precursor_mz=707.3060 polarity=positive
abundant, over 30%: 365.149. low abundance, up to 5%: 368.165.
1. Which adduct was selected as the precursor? [2M+Na]+
2. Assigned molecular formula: C19H22N2O4
3. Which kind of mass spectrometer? Bruker timsTOF Pro 2
4. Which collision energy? 20 eV
5. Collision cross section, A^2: 258.9
